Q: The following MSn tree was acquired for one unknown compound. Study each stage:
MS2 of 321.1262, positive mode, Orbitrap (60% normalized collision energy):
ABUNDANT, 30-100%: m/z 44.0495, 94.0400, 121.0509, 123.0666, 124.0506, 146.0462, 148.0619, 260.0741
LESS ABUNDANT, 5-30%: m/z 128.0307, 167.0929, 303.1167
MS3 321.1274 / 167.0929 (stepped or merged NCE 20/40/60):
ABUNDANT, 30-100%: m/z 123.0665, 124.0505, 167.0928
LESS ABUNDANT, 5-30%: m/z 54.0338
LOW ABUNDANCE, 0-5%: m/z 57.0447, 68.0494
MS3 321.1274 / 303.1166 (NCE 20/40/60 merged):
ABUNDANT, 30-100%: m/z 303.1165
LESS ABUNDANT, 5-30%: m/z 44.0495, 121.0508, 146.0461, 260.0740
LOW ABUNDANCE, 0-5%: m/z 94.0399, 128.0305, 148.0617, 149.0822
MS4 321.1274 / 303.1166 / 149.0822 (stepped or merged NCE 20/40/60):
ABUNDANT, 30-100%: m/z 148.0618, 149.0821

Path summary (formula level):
C14H15F2N6O+, minus H2O gives C14H13F2N6+
Q: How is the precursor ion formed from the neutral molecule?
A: [M+H]+
Q: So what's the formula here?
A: C14H14F2N6O
Q: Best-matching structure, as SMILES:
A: c1c(Nc2nc(NCCO)c3cnn(C)c3n2)ccc(F)c1F
